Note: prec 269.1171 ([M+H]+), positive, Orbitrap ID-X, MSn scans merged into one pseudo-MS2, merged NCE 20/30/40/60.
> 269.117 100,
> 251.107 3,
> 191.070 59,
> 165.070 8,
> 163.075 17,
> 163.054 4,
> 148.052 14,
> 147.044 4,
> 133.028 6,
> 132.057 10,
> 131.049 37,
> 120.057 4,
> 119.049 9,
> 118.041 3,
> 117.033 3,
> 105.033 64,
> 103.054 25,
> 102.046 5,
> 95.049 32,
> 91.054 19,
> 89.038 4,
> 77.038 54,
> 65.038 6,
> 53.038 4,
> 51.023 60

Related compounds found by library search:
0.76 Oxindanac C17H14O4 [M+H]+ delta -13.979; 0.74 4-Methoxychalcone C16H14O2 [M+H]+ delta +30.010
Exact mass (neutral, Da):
268.1099
Molecular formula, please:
C17H16O3
Fragment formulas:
191.070 C11H11O3+, 163.075 C10H11O2+, 131.049 C9H7O+, 105.033 C7H5O+, 103.054 C8H7+, 95.049 C6H7O+, 91.054 C7H7+, 77.038 C6H5+
Anything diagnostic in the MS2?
105.033 = benzoyl; 91.054 = benzyl/tropylium; 77.038 = phenyl
Name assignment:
3,4-Dimethoxychalcone
Structure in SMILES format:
COc1ccc(C=CC(=O)c2ccccc2)cc1OC
